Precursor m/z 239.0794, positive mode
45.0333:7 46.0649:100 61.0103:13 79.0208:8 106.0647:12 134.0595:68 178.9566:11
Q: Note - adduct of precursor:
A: [M+Na]+
Q: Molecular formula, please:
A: C12H12N2O2
Q: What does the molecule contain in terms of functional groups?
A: carboxylic acid, benzene ring, pyrazole
Q: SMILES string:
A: c1cc(-n2nc(C(=O)O)cc2C)ccc1C
Q: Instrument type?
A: Orbitrap ID-X
Q: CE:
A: 30% (normalized)
